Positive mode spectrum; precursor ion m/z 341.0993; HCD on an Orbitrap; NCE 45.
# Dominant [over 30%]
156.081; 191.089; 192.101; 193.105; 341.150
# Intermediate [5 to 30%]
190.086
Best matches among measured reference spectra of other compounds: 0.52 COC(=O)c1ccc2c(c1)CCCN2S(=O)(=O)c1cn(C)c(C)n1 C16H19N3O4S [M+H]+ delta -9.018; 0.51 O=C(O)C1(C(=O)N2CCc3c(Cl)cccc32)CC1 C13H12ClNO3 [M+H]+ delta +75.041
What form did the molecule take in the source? [M+Na]+
Neutral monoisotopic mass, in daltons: 318.1103
Best-fit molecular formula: C17H18O6
